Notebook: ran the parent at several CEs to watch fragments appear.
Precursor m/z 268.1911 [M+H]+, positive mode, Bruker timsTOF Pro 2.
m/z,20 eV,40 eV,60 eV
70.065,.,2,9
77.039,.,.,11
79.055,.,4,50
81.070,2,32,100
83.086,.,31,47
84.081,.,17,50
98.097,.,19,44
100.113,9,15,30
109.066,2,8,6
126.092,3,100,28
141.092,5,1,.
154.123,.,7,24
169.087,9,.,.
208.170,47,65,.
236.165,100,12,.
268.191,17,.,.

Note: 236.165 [C14H22NO2+] is the top peak at low CE, replaced by 81.070 [C6H9+] once the energy is high.
fragments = 236.165 C14H22NO2+, 208.170 C13H22NO+, 154.123 C9H16NO+, 126.092 C7H12NO+, 100.113 C6H14N+, 98.097 C6H12N+, 84.081 C5H10N+, 83.086 C6H11+
formula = C15H25NO3
smiles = COC(=O)C1CCCC(C(=O)N2CCCC(C)C2)C1
name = methyl 3-(3-methylpiperidine-1-carbonyl)cyclohexane-1-carboxylate
